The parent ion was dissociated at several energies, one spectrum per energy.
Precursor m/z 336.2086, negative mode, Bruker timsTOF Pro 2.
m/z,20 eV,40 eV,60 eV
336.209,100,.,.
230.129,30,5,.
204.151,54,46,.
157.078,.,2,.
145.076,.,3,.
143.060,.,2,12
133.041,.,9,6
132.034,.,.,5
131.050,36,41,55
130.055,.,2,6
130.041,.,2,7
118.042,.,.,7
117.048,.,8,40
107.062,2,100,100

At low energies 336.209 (C21H26N3O-) dominates the spectrum; 107.062 (C6H7N2-) does so at high energies.
1. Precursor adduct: [M-H]-
2. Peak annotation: 230.129 C13H16N3O-; 204.151 C12H18N3-; 131.050 C9H7O-; 117.048 C7H5N2-; 107.062 C6H7N2-
3. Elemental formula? C21H27N3O
4. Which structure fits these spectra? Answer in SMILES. Cc1ccc(CC(=O)Nc2ccccc2NC2CCN(C)CC2)cc1
